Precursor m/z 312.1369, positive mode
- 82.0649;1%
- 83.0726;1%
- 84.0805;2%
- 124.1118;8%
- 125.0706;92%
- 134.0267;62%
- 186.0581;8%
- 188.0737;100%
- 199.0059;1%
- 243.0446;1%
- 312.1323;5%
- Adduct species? [M+H]+
- Which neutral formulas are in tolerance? C11H19F2N3O5 (+1.1 ppm), C14H21N3O3S (-2.4 ppm), C16H22ClNO3 (+2.6 ppm), C14H18F5NO (-4.0 ppm), C14H18FN3O4 (+4.8 ppm); 16 CHNOPSFCl formulas within 5 ppm
- Chemical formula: C14H21N3O3S
- Can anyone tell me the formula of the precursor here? C14H22N3O3S+
- Exercise: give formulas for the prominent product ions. 188.0737 C8H14NO2S+; 186.0581 C8H12NO2S+; 134.0267 C4H8NO2S+; 125.0706 C6H9N2O+
- Suggested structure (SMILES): CCc1cnc(OC2CCN(S(=O)(=O)C3CC3)CC2)nc1
- Which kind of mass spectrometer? Orbitrap ID-X
- Energy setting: NCE 20
